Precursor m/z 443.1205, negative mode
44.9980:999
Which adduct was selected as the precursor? [M+HCOO]-
Possible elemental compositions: C17H20F2N4O3S (-0.3 ppm), C15H22F3N2O5P (+1.1 ppm), C14H24ClF5N2OS (+1.2 ppm), C12H24ClN6O5P (-2.9 ppm), C14H21F3N4O4S (-3.2 ppm); 85 CHNOPSFCl formulas within 5 ppm
What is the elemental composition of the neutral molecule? C17H20F2N4O3S
Give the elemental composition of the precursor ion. C18H21F2N4O5S-
Molecular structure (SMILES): O=S(=O)(c1ccc(F)cc1F)N1CCc2nc(CNC(=O)CC)n(C)c2C1
Title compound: N-{[5-(2,4-DIFLUOROBENZENESULFONYL)-3-METHYL-3H,4H,5H,6H,7H-IMIDAZO[4,5-C]PYRIDIN-2-YL]METHYL}PROPANAMIDE
Instrument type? Orbitrap ID-X
Which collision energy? 60% (normalized)
